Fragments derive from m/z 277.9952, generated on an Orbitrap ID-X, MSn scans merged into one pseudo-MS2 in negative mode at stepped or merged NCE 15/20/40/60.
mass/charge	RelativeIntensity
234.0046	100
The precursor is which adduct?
[M-H]-
Candidate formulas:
C6H8F3NO6S (+0.1 ppm), C12H9NO3S2 (+0.3 ppm), C9H5ClF3N3O2 (+0.9 ppm), C8H5F3N3O3P (+1.5 ppm), C6H15Cl2N3OS2 (-3.2 ppm); 24 CHNOPSFCl formulas within 5 ppm
Give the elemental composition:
C9H5ClF3N3O2
Give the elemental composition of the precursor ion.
C9H4ClF3N3O2-
SMILES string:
Cc1cc(C(F)(F)F)n2nc(C(=O)O)c(Cl)c2n1
